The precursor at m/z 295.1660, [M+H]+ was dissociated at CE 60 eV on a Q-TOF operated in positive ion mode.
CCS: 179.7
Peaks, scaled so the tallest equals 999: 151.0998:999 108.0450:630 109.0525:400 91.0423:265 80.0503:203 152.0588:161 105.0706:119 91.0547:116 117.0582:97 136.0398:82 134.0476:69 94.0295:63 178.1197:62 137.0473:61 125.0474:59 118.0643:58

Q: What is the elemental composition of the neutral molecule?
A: C15H22N2O4
Q: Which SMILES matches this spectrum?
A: c1(O)cc(C(=O)NC(C(=O)O)C(C)C)cc(CC(C)C)n1
